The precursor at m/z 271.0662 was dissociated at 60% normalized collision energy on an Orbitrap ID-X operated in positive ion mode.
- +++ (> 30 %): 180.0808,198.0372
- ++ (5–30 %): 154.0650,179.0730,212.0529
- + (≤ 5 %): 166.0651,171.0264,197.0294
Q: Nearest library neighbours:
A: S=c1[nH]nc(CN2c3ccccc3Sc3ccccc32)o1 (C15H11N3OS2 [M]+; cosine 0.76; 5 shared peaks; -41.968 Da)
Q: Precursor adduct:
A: [M]+
Q: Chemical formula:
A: C15H13NO2S
Q: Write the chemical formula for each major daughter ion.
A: 212.0529 C13H10NS+, 198.0372 C12H8NS+, 180.0808 C13H10N+, 179.0730 C13H9N+
Q: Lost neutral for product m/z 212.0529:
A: C2H3O2
Q: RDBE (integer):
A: 10
Q: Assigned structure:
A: O=C(O)CCN1c2ccccc2Sc2ccccc21
